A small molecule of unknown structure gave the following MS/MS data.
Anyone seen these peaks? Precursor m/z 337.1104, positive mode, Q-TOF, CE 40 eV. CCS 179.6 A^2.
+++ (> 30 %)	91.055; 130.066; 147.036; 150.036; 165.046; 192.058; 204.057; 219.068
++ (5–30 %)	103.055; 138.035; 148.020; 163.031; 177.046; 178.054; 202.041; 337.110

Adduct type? [M+H]+
What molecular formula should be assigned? C18H13FN4O2
Structure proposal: O=c1c2ccc(F)cc2ncn1Cc1noc(Cc2ccccc2)n1
